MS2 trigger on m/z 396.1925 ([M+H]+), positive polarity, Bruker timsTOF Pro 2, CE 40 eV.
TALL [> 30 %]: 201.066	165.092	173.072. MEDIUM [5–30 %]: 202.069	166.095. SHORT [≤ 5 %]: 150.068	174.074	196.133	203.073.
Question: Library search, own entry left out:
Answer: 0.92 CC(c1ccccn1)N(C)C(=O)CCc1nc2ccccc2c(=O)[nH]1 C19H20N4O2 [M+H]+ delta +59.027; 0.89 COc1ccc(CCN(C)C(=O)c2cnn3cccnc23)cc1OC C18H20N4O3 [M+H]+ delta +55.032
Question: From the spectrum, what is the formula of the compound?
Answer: C22H25N3O4
Question: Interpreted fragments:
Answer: 201.066 C11H9N2O2+, 173.072 C10H9N2O+, 165.092 C10H13O2+
Question: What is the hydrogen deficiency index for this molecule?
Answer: 12
Question: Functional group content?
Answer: amide; methoxy; benzene ring; pyrimidine
Question: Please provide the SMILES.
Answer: O(C)c1cc(CCN(C)C(=O)CCc2nc3ccccc3c(=O)[nH]2)ccc1OC
